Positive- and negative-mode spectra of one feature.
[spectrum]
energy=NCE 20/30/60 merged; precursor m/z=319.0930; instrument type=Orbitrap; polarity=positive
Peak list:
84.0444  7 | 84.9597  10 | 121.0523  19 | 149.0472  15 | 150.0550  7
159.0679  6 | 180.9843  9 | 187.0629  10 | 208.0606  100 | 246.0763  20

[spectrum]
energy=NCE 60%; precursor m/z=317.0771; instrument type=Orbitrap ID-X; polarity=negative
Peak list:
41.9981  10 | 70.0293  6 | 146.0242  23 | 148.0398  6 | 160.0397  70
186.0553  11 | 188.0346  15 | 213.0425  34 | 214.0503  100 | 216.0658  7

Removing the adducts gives 318.0857 from 319.0930 as [M+H]+; 318.0844 from 317.0771 as [M-H]-.
Based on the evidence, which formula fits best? C15H14N2O6
Top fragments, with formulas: from the [M-H]- precursor, 214.0503 C12H8NO3-, 213.0425 C12H7NO3-, 188.0346 C10H6NO3-, 160.0397 C9H6NO2-, 146.0242 C8H4NO2-
Best-matching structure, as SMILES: O=C(O)COc1cccc2c1CN(C1CCC(=O)NC1=O)C2=O
